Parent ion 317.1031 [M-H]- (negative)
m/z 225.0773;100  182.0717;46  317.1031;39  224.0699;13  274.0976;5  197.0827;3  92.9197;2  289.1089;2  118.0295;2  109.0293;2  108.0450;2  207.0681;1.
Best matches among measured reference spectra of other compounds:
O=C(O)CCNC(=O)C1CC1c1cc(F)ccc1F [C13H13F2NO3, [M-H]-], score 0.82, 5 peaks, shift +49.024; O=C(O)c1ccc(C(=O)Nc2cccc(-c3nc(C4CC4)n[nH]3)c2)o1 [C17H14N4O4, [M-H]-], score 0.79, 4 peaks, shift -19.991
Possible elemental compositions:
C11H11FN10O (+0.8 ppm), C12H25Cl2FN2S (+1.3 ppm), C13H22F4S2 (+1.5 ppm), C10H24ClN2O5P (-2.4 ppm), C18H14N4O2 (-4.1 ppm); 33 CHNOPSFCl formulas within 5 ppm
Neutral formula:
C18H14N4O2
Name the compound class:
Pyrroles / Substituted pyrroles
SMILES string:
Nc1cccc(-c2cc3c(Oc4cccc(O)c4)ncnc3[nH]2)c1
Instrument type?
Orbitrap ID-X
CE:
NCE 45%
